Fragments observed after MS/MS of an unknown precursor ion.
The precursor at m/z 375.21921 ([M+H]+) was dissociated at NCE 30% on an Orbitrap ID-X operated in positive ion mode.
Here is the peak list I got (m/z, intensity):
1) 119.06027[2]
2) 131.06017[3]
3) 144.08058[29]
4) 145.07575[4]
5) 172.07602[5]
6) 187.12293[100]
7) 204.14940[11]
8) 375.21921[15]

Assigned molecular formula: C23H26N4O
Structural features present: amide, benzene ring, indole, imidazole
Annotated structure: CC(C)CC(NC(=O)Cc1cn(C)c2ccccc12)c1nc2ccccc2[nH]1
